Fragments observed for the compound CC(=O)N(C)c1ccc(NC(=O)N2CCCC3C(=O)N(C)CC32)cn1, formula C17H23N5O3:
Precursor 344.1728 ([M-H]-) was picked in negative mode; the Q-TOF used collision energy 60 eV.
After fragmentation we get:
strong (>30%): 107.0490 [C7H7O-] 133.0284 [C8H5O2-] 134.0361 [C6H4N3O-] 148.0523 [C7H6N3O-] 149.0597 151.0879 [C8H11N2O-] 153.1037 [C8H13N2O-]
medium (5-30%): 91.0303 [C5H3N2-] 96.0455 [C5H6NO-] 105.0327 [C7H5O-] 120.0573 [C6H6N3-] 122.0729 [C6H8N3-] 124.0772 [C7H10NO-] 132.0204 [C6H2N3O-] 136.0643 160.0156 163.0753 164.0837 [C8H10N3O-]
weak (<5%): 94.0312 [C5H4NO-] 138.0800
CCS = 192.2
